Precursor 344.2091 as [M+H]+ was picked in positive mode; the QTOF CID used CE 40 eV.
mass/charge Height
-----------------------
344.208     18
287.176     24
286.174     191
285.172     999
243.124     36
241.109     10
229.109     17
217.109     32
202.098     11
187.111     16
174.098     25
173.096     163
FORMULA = C18H25N5O2
SMILES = CNC(=O)C(CC(C)C)NC(=O)c1ccc(-n2nc(C)nc2C)cc1
